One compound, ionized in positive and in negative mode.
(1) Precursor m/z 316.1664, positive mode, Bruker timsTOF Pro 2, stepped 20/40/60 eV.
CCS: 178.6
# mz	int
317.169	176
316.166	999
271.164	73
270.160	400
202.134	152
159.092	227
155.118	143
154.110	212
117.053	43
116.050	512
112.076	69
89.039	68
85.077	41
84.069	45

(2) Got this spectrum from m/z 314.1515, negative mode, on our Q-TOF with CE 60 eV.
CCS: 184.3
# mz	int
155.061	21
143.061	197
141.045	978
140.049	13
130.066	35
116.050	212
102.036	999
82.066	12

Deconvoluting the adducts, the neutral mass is 315.1591 from 316.1664 as [M+H]+, 315.1588 from 314.1515 as [M-H]-.
formula	C17H21N3O3
fragments	from the [M+H]+ precursor, 270.160 C16H20N3O+, 202.134 C12H16N3+, 159.092 C10H11N2+, 154.110 C8H14N2O+, 116.050 C8H6N+
smiles	N#Cc1cccc(CN2CCN(C3(C(=O)O)CCOC3)CC2)c1
